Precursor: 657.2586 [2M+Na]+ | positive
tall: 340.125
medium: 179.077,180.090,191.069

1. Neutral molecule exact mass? 317.1351
2. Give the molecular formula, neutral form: C14H18F3N3O2
3. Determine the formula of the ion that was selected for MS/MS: C28H36F6N6NaO4+
4. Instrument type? Bruker timsTOF Pro 2
5. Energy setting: 60 eV
6. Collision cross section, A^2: 247.5
